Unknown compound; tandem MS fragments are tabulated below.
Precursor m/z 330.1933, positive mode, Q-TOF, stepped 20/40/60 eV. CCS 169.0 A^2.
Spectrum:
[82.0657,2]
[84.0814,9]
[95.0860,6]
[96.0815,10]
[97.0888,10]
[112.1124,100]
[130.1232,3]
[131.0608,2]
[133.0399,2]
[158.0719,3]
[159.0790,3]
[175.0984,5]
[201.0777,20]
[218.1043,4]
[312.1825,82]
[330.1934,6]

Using [M+H]+, the arithmetic 330.1933 - 1.0073 gives 329.1860 Da for M.
Searched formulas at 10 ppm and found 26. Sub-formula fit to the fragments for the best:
C15H28N3O3P -2.4 ppm, 96%
C17H23N5O2 +2.6 ppm, 100%
C16H27NO6 +6.6 ppm, 96%
Note: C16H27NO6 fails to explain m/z 133.0399, but C17H23N5O2 accounts for it as C7H5N2O+.
Fragment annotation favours C17H23N5O2, with a +2.6 ppm error and RDBE of 9.
Formulas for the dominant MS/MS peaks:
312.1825 C17H22N5O+, loss of water (H2O)
201.0777 C10H9N4O+, loss of C7H15NO
112.1124 C7H14N+, loss of C10H10N4O2
97.0888 C6H11N+, loss of C11H13N4O2
96.0815 C6H10N+, loss of C11H14N4O2
95.0860 C7H11+, loss of C10H13N5O2
84.0814 C5H10N+, loss of C12H14N4O2
Proposed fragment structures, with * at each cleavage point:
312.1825 *C(C)(C)C1CCCN1C(=O)NCc1ccnc(-n2cccn2)c1
201.0777 *C(=O)NCc1ccnc(-n2cccn2)c1
112.1124 *N1CCCC1C(*)(C)C
Assigned: 2-(2-hydroxypropan-2-yl)-N-{[2-(1H-pyrazol-1-yl)pyridin-4-yl]methyl}pyrrolidine-1-carboxamide / C17H23N5O2 / CC(C)(O)C1CCCN1C(=O)NCc1ccnc(-n2cccn2)c1
